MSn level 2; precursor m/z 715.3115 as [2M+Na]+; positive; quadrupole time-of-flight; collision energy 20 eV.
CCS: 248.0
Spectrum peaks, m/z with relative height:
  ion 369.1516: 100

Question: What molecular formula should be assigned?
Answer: C15H21F3N4O2
